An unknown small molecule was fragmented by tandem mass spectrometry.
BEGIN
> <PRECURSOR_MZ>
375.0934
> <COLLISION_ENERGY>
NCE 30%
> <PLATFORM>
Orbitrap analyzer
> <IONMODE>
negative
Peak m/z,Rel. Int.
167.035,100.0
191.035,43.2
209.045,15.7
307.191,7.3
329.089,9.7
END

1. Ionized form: [M+HCOO]-
2. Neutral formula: C14H18O9
3. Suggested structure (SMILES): CC(=O)c1c(O)cc(OC2OC(CO)C(O)C(O)C2O)cc1O
4. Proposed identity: Phloracetophenone 4'-O-glucoside
